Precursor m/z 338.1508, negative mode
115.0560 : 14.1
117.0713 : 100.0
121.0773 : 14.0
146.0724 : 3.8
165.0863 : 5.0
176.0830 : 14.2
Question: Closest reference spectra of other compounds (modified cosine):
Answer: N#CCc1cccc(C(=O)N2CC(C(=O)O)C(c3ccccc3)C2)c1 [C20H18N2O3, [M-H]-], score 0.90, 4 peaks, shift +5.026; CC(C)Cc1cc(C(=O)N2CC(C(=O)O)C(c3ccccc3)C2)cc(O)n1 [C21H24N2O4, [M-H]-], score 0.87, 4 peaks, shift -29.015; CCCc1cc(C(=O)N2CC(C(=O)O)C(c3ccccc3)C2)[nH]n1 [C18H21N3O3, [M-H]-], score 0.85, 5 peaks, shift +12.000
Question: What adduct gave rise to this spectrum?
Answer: [M-H]-
Question: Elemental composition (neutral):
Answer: C19H21N3O3
Question: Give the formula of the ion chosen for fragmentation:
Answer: C19H20N3O3-
Question: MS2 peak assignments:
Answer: 176.0830 C9H10N3O-, 146.0724 C8H8N3-, 121.0773 C7H9N2-, 117.0713 C9H9-, 115.0560 C9H7-
Question: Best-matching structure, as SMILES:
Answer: O=C(O)C1CN(C(=O)c2n[nH]c3c2CCCC3)CC1c1ccccc1
Question: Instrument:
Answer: Bruker timsTOF Pro 2
Question: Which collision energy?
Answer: 60 eV
Question: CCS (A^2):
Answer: 187.4
